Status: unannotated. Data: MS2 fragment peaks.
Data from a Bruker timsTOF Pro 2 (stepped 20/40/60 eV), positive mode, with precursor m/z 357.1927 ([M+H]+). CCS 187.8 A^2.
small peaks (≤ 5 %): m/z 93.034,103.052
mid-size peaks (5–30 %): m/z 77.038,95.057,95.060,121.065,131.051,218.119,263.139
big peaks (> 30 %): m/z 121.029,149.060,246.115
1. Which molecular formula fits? C19H24N4O3
2. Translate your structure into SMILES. CCOc1ccccc1C(=O)N1CCCC1C(=O)NC(C)c1cn[nH]c1
